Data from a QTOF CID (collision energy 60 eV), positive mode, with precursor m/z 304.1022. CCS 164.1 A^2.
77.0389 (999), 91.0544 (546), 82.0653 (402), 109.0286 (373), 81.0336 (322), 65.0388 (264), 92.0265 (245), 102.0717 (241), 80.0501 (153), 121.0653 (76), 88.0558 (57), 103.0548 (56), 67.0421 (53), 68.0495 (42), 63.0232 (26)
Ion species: [M+H]+. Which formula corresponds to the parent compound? C13H18FNO4S. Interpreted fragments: 91.0544 C7H7+; 82.0653 C5H8N+; 77.0389 C6H5+. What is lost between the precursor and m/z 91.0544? C6H12FNO4S. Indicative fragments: 77.0389 = phenyl. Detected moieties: alcohol; sulfonamide; benzene ring; pyrrolidine. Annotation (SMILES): FC1CC(CO)N(S(=O)(=O)c2ccc(OCC)cc2)C1. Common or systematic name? [(2S,4S)-1-(4-ethoxybenzenesulfonyl)-4-fluoropyrrolidin-2-yl]methanol.
